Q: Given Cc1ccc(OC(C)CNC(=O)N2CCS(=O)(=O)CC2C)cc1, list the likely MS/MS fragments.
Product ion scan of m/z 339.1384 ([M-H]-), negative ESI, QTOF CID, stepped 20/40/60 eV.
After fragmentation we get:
105.036[0.02];
106.043[0.03];
107.051[1.00];
125.071[0.04];
148.043[0.35];
233.130[0.09]
